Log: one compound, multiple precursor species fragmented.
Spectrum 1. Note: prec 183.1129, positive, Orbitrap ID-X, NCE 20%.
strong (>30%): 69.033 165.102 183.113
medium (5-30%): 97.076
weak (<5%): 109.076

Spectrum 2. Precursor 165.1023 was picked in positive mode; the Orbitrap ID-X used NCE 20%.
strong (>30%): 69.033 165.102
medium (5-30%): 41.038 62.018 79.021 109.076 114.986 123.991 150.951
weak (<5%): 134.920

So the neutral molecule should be 182.1056 from 183.1129 as [M+H]+, 182.1056 from 165.1023 as [M+H-H2O]+.
1. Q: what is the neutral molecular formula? C9H14N2O2
2. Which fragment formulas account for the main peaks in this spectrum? from the [M+H-H2O]+ precursor, 109.076 C6H9N2+, 69.033 C4H5O+, 41.038 C3H5+
3. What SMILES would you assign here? Cc1cc(C)n(CC(C)C(=O)O)n1
